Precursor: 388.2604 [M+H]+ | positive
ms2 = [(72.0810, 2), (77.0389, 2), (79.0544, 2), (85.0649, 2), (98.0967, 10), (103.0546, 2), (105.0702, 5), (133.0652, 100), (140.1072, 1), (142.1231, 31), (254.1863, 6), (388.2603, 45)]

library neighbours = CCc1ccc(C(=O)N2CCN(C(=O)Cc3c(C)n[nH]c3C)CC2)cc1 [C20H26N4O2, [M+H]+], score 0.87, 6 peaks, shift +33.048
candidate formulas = C22H33N3O3 (+2.4 ppm), C20H35F2N3S (+3.0 ppm), C19H35ClFN5 (-8.7 ppm); 31 CHNOPSFCl formulas within 10 ppm
formula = C22H33N3O3
fragments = 254.1863 C13H24N3O2+; 142.1231 C8H16NO+; 133.0652 C9H9O+; 105.0702 C8H9+; 98.0967 C6H12N+
name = 1-{4-[(2,3-dihydro-1-benzofuran-5-yl)methyl]piperazin-1-yl}-2-{ethyl[(oxolan-2-yl)methyl]amino}ethan-1-one
smiles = CCN(CC(=O)N1CCN(Cc2ccc3c(c2)CCO3)CC1)CC1CCCO1
instrument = Bruker timsTOF Pro 2
collision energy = stepped 20/40/60 eV
ccs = 206.3
